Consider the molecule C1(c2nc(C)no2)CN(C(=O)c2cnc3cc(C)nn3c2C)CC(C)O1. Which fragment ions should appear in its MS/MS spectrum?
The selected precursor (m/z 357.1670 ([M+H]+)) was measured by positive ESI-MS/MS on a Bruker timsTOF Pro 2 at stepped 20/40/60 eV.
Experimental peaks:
174.0669 100 C9H8N3O+
146.0717 9 C8H8N3+
108.0561 8 C5H6N3+
357.1674 8 C17H21N6O3+
119.0610 4 C7H7N2+
105.0451 4 C6H5N2+
147.0560 3 C8H7N2O+
133.0402 2 C7H5N2O+
78.0340 2 C5H4N+
